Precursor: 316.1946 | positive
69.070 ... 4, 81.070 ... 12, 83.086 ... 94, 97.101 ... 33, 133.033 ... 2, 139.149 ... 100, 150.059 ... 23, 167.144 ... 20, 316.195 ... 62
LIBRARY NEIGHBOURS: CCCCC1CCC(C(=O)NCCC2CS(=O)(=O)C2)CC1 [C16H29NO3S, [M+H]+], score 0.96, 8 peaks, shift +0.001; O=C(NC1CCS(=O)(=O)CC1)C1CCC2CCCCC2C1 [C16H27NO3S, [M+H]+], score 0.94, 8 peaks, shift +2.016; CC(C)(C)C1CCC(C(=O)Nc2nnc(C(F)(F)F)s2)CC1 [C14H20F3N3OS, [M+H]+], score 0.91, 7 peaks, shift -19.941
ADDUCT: [M+H]+
CANDIDATE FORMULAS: C16H29NO3S (+1.6 ppm), C17H22FN5 (+4.4 ppm), C13H28ClF2N3O (-5.0 ppm), C13H27F2NO5 (+5.1 ppm), C14H26FN5S (-6.3 ppm); 14 CHNOPSFCl formulas within 10 ppm
FORMULA: C16H29NO3S
FRAGMENTS: 167.144 C11H19O+; 150.059 C5H12NO2S+; 139.149 C10H19+; 97.101 C7H13+; 83.086 C6H11+; 81.070 C6H9+; 69.070 C5H9+
GROUPS: amide, sulfone
SMILES: CCCCC1CCC(C(=O)NCC2CCS(=O)(=O)C2)CC1
NAME: 4-butyl-N-[(1,1-dioxo-1lambda6-thiolan-3-yl)methyl]cyclohexane-1-carboxamide
INSTRUMENT: Bruker timsTOF Pro 2
COLLISION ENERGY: 20 eV
CCS: 184.1
